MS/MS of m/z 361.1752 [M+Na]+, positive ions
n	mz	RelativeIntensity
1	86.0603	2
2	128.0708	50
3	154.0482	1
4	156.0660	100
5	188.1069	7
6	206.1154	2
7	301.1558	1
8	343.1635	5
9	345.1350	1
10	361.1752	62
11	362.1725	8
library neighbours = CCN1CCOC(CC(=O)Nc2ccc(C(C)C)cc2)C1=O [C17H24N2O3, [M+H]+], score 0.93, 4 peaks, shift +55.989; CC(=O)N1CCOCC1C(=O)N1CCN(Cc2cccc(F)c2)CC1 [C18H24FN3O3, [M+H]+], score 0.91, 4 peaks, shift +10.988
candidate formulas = C15H31O6P (+0.5 ppm), C18H22N6O (+1.4 ppm), C14H27FN2O6 (+2.0 ppm); 37 CHNOPSFCl formulas within 10 ppm
formula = C18H22N6O
fragments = 343.1635 C18H20N6Na+, 188.1069 C12H14NO+, 156.0660 C8H9N2Na+
smiles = CCc1nc2n(n1)CCCC2NC(=O)NC(C)c1cccc(C#N)c1
name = 1-[1-(3-cyanophenyl)ethyl]-3-{2-ethyl-5H,6H,7H,8H-[1,2,4]triazolo[1,5-a]pyridin-8-yl}urea
instrument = Bruker timsTOF Pro 2
collision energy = 20 eV
ccs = 185.2
